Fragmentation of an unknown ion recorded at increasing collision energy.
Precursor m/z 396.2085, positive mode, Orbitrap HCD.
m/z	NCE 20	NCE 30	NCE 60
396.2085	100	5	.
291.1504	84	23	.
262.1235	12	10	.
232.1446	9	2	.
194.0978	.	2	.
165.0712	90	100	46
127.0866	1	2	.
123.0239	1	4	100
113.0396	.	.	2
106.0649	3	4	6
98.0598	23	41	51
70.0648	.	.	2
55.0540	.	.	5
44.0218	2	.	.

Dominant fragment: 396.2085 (C23H27FN3O2+) at low energy, 123.0239 (C7H4FO+) at high energy.
How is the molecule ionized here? [M+H]+
Fragment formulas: 291.1504 C16H20FN2O2+; 262.1235 C15H17FNO2+; 165.0712 C10H10FO+; 123.0239 C7H4FO+; 98.0598 C5H8NO+
Top-ranked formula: C23H26FN3O2
Compound: spiperone
Structure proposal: O=C(CCCN1CCC2(CC1)C(=O)NCN2c1ccccc1)c1ccc(F)cc1
